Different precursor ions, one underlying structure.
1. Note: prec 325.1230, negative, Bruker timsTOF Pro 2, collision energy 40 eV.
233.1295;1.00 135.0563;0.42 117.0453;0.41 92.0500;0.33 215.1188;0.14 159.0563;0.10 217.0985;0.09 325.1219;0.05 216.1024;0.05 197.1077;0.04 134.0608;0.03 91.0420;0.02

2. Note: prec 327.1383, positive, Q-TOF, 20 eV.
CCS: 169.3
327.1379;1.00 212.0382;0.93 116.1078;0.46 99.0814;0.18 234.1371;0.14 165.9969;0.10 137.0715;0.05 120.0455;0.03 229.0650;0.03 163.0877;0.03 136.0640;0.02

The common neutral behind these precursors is 326.1303 from 325.1230 as [M-H]-, 326.1310 from 327.1383 as [M+H]+.
{"formula": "C15H22N2O4S", "fragments": "from the [M+H]+ precursor, 234.1371 C13H18N2O2+; 212.0382 C9H10NO3S+; 165.9969 C7H4NO2S+; 116.1078 C6H14NO+; 99.0814 C6H11O+", "smiles": "CCS(=O)(=O)Nc1ccccc1C(=O)NC(C)C1CCCO1"}
